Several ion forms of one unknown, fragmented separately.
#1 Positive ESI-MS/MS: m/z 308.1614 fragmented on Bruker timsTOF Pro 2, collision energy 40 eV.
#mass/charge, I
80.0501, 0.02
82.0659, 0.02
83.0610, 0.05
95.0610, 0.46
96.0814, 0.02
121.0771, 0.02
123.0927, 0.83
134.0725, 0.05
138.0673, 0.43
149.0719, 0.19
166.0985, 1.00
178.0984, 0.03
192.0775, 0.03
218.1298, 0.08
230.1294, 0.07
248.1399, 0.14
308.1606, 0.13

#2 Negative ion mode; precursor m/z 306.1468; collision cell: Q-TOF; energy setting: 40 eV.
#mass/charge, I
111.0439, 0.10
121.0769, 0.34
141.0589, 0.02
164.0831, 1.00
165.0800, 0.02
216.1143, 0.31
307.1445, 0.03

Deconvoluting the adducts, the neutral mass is 307.1541 from 308.1614 as [M+H]+, 307.1541 from 306.1468 as [M-H]-.
formula	C15H21N3O4
fragments	from the [M+H]+ precursor, 166.0985 C8H12N3O+; 149.0719 C8H9N2O+; 138.0673 C6H8N3O+; 123.0927 C7H11N2+; 95.0610 C5H7N2+
smiles	Cn1nc(C(=O)NC2(CC(=O)O)CCOCC2)cc1C1CC1
